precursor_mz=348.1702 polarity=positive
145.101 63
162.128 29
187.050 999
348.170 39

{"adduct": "[M+H]+", "candidate_formulas": "C13H22F5N3O2 (-0.8 ppm), C21H21N3O2 (-1.3 ppm), C14H26F4NO2P (-2.3 ppm); 23 CHNOPSFCl formulas within 5 ppm", "formula": "C21H21N3O2", "fragments": "187.050 C10H7N2O2+; 145.101 C11H13+", "smiles": "CC1(C)CN(C(=O)Cn2c(=O)cnc3ccccc32)C1c1ccccc1", "instrument": "Orbitrap ID-X", "collision_energy": "15% (normalized)"}
